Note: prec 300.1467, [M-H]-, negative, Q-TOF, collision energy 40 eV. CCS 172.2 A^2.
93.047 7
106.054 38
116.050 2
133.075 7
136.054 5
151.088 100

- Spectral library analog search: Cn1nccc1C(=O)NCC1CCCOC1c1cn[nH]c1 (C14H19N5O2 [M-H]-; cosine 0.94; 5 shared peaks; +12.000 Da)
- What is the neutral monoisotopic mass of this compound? 301.1539
- Empirical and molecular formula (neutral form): C15H19N5O2
- What's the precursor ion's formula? C15H18N5O2-
- Major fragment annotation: 151.088 C8H11N2O-, 133.075 C8H9N2-, 106.054 C6H6N2-
- Count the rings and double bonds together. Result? 9
- Which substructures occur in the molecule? amide, pyrazole, pyrimidine
- Proposed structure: Cc1ncncc1C(=O)NCC1CCCOC1c1cn[nH]c1
